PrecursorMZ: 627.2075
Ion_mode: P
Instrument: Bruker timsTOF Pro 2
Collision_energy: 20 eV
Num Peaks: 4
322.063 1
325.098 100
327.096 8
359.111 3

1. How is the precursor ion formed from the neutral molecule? [2M+Na]+
2. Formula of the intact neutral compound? C16H18N2O2S
3. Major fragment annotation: 325.098 C16H18N2NaO2S+
